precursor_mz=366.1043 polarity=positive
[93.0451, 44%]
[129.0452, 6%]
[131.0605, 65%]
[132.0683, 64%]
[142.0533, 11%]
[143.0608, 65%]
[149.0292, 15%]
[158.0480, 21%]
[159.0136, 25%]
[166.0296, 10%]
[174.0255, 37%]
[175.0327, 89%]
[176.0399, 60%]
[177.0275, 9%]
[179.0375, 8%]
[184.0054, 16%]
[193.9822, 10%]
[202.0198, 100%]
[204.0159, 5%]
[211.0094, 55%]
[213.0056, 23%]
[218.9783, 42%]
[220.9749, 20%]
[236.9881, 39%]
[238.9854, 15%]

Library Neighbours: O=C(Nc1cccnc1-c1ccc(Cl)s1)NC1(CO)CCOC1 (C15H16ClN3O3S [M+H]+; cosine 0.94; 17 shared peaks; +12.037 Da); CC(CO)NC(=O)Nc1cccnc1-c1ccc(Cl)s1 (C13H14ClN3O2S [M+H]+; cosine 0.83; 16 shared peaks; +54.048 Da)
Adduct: [M+H]+
Formula: C17H20ClN3O2S
Smiles: O=C(Nc1cccnc1-c1ccc(Cl)s1)NC1CCC(CO)CC1
Name: 1-[2-(5-chlorothiophen-2-yl)pyridin-3-yl]-3-[(1s,4s)-4-(hydroxymethyl)cyclohexyl]urea
Instrument: Bruker timsTOF Pro 2
Collision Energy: 60 eV
Ccs: 190.5
